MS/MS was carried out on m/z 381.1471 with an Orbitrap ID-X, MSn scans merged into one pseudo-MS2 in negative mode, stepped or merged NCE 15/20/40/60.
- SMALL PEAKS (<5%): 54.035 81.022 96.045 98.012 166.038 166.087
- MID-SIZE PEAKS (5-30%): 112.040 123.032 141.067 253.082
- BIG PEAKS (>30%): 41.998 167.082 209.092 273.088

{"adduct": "[M-H]-", "formula": "C18H23FN2O6", "diagnostic_ions": "41.998 = cyanate", "smiles": "CC(C)C(NC(=O)OCc1ccccc1)C(=O)NC(CC(=O)O)C(=O)CF"}
